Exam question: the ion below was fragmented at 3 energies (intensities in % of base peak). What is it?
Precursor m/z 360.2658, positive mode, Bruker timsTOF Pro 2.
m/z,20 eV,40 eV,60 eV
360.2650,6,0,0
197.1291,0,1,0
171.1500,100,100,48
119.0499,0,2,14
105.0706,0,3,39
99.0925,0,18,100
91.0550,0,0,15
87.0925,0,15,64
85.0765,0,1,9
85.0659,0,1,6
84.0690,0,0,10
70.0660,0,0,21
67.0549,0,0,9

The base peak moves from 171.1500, C9H19N2O+, at the lowest energy to 99.0925, C5H11N2+, at the highest.
How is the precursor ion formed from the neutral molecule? [M+H]+
Annotate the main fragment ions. 171.1500 C9H19N2O+, 105.0706 C8H9+, 99.0925 C5H11N2+, 91.0550 C7H7+, 87.0925 C4H11N2+, 84.0690 C4H8N2+, 70.0660 C4H8N+
Which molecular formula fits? C21H33N3O2
What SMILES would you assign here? Cc1ccccc1C(C)(C)CNC(=O)N1CCN(C2CCOCC2)CC1
